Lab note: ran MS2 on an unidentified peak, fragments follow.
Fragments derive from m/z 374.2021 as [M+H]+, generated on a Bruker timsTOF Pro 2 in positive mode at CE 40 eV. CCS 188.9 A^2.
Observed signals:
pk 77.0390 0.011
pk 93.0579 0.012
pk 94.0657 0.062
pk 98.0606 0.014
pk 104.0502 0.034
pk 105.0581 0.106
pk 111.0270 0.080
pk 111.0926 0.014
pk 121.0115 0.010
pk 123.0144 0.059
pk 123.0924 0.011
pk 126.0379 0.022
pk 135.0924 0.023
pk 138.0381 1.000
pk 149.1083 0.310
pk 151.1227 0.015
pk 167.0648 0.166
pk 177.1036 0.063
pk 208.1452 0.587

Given [M+H]+, one obtains M = 374.2021 - 1.0073 = 373.1948 Da.
Mass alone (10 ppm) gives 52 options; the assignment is C19H27N5OS, error +3.2 ppm, RDBE 9.
Explaining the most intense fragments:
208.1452 C11H18N3O+, loss of C8H10N2S
177.1036 C10H13N2O+, loss of C9H15N3S
167.0648 C8H11N2S+, loss of C11H17N3O
149.1083 C9H13N2+, loss of C10H15N3OS
138.0381 C7H8NS+, loss of C12H20N4O
123.0144 C6H5NS+, loss of C13H23N4O
105.0581 C7H7N+, loss of C12H21N4OS
104.0502 C7H6N+, loss of C12H22N4OS
94.0657 C6H8N+, loss of C13H20N4OS
Annotation: c1(C2C(CNCc3cnc(C4CC4)s3)CC(=O)N2C)c(C)nn(C)c1C, C19H27N5OS
